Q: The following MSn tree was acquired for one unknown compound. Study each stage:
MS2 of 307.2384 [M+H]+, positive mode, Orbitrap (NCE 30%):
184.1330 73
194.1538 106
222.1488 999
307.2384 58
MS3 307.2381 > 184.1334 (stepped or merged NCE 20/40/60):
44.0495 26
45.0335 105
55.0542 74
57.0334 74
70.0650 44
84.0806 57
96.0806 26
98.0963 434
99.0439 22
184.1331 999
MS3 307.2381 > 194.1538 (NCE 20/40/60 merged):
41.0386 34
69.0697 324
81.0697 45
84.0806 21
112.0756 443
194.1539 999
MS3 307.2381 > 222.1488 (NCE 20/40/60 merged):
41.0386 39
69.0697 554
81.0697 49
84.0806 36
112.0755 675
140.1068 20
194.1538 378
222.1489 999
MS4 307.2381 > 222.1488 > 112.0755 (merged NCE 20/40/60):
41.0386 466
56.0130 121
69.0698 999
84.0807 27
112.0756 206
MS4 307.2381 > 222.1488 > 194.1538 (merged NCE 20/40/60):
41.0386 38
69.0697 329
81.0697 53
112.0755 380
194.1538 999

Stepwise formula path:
C18H31N2O2+ -(C6H11NO)-> C12H20NO+
C18H31N2O2+ -(C5H11N)-> C13H20NO2+ -(C7H10O)-> C6H10NO+
C18H31N2O2+ -(C5H11N)-> C13H20NO2+ -(CO)-> C12H20NO+
Formula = C18H30N2O2
Name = 1-{[4-(1-piperidinylcarbonyl)cyclohexyl]carbonyl}piperidine
Smiles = O=C(C1CCC(C(=O)N2CCCCC2)CC1)N1CCCCC1
